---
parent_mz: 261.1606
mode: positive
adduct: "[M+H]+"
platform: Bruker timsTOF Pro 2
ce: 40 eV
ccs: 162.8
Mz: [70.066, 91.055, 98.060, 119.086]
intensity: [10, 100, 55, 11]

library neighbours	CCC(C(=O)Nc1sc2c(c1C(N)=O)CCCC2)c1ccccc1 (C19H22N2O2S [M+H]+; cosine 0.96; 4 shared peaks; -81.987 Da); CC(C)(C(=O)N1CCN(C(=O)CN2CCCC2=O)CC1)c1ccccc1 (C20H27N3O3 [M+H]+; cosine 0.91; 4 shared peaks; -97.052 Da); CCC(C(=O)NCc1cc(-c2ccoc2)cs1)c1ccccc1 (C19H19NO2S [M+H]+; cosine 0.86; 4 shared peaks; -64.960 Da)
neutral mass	260.1525
formula	C15H20N2O2
groups	amide; lactam; benzene ring
smiles	CC(CNC(=O)C1CCCC(=O)N1)c1ccccc1
